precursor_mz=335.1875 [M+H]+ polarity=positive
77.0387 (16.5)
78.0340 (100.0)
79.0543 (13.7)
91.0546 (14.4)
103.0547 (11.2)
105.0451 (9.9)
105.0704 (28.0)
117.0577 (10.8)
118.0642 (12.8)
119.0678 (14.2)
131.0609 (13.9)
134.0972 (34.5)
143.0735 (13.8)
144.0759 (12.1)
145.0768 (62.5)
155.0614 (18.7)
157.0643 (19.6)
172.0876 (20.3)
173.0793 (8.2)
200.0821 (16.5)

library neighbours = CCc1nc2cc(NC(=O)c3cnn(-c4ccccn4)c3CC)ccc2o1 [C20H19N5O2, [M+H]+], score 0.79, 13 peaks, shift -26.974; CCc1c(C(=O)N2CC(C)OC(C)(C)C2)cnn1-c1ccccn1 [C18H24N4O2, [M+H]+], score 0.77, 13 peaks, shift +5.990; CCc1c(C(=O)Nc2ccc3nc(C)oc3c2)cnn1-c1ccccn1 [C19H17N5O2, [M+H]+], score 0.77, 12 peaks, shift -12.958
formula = C20H22N4O
fragments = 200.0821 C11H10N3O+; 172.0876 C10H10N3+; 155.0614 C10H7N2+; 134.0972 C9H12N+; 105.0704 C8H9+; 91.0546 C7H7+; 78.0340 C5H4N+; 77.0387 C6H5+
smiles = Cc1ccc(N(C)C(=O)c2cnn(-c3ccccn3)c2CC)c(C)c1
name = N-(2,4-dimethylphenyl)-5-ethyl-N-methyl-1-(pyridin-2-yl)-1H-pyrazole-4-carboxamide
instrument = Bruker timsTOF Pro 2
collision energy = 60 eV
ccs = 181.9
